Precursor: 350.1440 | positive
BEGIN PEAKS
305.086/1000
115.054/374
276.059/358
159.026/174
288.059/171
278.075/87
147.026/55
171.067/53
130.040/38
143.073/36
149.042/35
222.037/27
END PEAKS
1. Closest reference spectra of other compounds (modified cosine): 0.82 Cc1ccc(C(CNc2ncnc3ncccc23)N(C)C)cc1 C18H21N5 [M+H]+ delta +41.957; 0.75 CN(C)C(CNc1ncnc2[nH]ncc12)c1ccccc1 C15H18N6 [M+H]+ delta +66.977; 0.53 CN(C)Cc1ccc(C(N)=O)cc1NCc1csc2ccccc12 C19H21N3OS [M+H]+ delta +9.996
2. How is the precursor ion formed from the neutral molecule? [M+H]+
3. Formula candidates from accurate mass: C20H25Cl2N (+0.9 ppm), C19H19N5S (+1.7 ppm), C13H26F3NO2S2 (+2.9 ppm), C11H23N7O2S2 (+3.6 ppm), C16H17F2N5O2 (+4.8 ppm); 30 CHNOPSFCl formulas within 5 ppm
4. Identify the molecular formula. C19H19N5S
5. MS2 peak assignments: 305.086 C17H13N4S+, 288.059 C17H10N3S+, 171.067 C9H7N4+, 159.026 C10H7S+, 147.026 C9H7S+
6. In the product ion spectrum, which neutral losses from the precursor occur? C2H7N (dimethylamine or ethylamine) to 305.086
7. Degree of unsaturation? 13
8. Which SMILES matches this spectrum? CN(C)C(CNc1ncnc2cnccc12)c1csc2ccccc12
9. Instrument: Orbitrap ID-X, MSn scans merged into one pseudo-MS2
10. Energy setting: merged NCE 15/20/40/60
